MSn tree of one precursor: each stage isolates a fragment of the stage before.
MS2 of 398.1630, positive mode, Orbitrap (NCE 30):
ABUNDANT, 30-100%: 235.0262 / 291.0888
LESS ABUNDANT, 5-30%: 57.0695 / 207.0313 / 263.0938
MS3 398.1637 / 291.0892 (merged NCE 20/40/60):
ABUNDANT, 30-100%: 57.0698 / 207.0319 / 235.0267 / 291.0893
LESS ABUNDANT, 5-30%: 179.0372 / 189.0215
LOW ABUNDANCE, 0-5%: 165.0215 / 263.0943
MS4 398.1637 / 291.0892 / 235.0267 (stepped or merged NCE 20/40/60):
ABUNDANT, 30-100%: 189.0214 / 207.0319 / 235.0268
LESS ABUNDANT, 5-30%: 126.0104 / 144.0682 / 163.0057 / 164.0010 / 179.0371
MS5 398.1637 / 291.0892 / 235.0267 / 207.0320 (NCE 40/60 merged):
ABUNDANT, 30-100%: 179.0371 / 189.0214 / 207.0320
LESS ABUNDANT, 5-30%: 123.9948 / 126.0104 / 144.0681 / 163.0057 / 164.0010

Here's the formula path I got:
C22H25ClN3O2+, minus C7H9N gives C15H16ClN2O2+, minus C4H8 gives C11H8ClN2O2+, minus CO gives C10H8ClN2O+
Question: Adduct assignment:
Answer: [M+H]+
Question: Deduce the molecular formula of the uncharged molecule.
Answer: C22H24ClN3O2
Question: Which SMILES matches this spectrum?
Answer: Cc1cccc(NC(=O)CCc2nc3cc(Cl)ccc3n(CC(C)C)c2=O)c1
